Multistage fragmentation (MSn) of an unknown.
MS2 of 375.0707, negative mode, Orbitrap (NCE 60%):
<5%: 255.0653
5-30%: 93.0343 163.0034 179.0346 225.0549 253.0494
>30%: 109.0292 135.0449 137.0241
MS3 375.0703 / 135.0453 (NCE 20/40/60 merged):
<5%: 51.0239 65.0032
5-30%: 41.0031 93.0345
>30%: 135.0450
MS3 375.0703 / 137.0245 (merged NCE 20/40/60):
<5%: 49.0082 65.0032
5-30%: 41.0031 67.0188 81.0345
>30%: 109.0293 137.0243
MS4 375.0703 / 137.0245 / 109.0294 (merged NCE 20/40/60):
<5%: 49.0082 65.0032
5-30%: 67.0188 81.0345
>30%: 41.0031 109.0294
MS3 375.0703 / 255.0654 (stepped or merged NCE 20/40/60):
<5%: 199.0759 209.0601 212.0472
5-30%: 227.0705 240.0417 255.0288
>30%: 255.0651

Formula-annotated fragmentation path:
C18H15O9-, minus C10H8O7 gives C8H7O2-
C18H15O9-, minus C11H10O6 gives C7H5O3-, minus CO gives C6H5O2-
C18H15O9-, minus C3H4O5 gives C15H11O4-
ADDUCT	[M-H]-
FORMULA	C18H16O9
SMILES	COCc1c(O)c(C(=O)O)c(C)c2c1OC(=O)c1c(C)cc(O)c(O)c1O2
NAME	3,9,10-Trihydroxy-4-(methoxymethyl)-1,7-dimethyl-6-oxobenzo)b()1,4(benzodioxepine-2-carboxylic acid
